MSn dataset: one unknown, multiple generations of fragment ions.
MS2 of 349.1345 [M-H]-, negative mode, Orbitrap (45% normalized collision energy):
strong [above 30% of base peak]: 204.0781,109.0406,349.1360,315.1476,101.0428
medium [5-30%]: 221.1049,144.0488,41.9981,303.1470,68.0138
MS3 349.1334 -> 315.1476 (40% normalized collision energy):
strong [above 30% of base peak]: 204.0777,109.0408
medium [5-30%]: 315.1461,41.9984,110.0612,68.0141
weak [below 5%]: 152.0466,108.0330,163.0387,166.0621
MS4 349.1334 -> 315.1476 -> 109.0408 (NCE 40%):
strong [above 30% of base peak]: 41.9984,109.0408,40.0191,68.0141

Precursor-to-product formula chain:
C16H21N4O3S- -(H2S)-> C16H19N4O3- -(C11H14N2O2)-> C5H5N2O-
{"formula": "C16H22N4O3S", "smiles": "Cc1nc(C(=O)N2CCC(NC(=O)C3CCCSC3)C2)cc(=O)[nH]1", "name": "N-[(3R)-1-(2-methyl-6-oxo-1,6-dihydropyrimidine-4-carbonyl)pyrrolidin-3-yl]thiane-3-carboxamide"}
